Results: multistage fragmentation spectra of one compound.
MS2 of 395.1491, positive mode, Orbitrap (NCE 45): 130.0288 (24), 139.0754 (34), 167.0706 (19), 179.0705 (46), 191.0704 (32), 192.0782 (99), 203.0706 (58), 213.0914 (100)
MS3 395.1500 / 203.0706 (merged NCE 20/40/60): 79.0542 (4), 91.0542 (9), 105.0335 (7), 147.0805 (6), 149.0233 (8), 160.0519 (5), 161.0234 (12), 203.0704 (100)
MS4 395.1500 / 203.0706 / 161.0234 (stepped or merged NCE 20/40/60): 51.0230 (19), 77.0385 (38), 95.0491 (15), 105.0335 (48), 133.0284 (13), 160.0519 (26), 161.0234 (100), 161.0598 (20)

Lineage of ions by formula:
C23H23O6+, minus C11H12O3 gives C12H11O3+, minus C3H6 gives C9H5O3+
{"adduct": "[M+H]+", "formula": "C23H22O6", "smiles": "COc1cc2c(cc1OC)C1C(=O)c3ccc4c(c3OC1CO2)C=CC(C)(C)O4", "name": "Deguelin", "reported_from": "Tephrosia vogelii, Tephrosia strigosa, among others"}
